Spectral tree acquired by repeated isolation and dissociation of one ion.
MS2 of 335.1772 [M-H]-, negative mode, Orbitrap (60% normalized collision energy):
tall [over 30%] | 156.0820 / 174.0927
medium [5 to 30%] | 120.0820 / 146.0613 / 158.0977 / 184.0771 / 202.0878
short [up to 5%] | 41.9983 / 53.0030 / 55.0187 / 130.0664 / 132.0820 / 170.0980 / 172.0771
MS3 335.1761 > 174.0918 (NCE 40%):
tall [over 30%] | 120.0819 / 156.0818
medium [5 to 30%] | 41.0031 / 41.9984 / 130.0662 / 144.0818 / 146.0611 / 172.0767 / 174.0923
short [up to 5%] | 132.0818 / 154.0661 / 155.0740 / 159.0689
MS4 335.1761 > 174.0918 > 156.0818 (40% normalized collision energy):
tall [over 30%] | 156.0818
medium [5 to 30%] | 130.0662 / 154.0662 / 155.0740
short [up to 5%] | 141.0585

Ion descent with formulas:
C21H23N2O2- -(C10H11NO)-> C11H12NO- -(H2O)-> C11H10N-
FORMULA	C21H24N2O2
SMILES	Cc1ccc(NC(=O)C2CC(=O)N(c3ccc(C)cc3C)C2)c(C)c1
